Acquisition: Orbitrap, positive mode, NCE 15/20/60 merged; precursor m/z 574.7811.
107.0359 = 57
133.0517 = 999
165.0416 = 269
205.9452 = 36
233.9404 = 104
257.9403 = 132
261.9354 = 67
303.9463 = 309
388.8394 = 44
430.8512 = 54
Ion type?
[M+NH4]+
Calculate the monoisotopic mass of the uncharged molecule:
556.7482
Elemental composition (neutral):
C9H6I3NO3
Chemical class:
Benzenoids > Benzene and substituted derivatives > Benzoic acids and derivatives
What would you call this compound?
Acetrizoic acid
In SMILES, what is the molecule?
CC(=O)Nc1c(I)cc(I)c(C(=O)O)c1I
